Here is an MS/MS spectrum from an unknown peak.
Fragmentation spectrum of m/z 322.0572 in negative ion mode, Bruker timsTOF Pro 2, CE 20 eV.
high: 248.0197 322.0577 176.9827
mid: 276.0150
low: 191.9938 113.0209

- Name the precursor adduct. [M-H]-
- Give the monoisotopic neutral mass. 323.0639
- What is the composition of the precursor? C12H14F2NO5S-
- Assign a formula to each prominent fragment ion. 276.0150 C10H8F2NO4S-, 248.0197 C9H8F2NO3S-, 176.9827 C6H3F2O2S-, 113.0209 C6H3F2-
- Calculated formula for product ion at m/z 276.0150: C10H8F2NO4S-
- Losses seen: C2H6O (ethanol) to 276.0150
- Assigned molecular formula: C12H15F2NO5S
- How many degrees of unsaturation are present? 5
- Which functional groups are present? ester; alcohol; sulfonamide; benzene ring; aryl fluoride
- So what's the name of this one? ethyl 3-(3,5-difluorobenzenesulfonamido)-2-hydroxy-2-methylpropanoate
- Can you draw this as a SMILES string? CCOC(=O)C(C)(O)CNS(=O)(=O)c1cc(F)cc(F)c1
